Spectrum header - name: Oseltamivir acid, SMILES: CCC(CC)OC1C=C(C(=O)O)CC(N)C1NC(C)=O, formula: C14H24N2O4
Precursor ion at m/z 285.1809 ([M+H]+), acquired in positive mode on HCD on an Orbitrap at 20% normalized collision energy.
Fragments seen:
mz,intensity,formula
94.0648,13,C6H8N+
120.0440,11,C7H6NO+
137.0706,10,C7H9N2O+
138.0546,100,C7H8NO2+
180.0653,54,C9H10NO3+
197.0917,49,C9H13N2O3+
198.0758,31,C9H12NO4+
215.1024,15,C9H15N2O4+
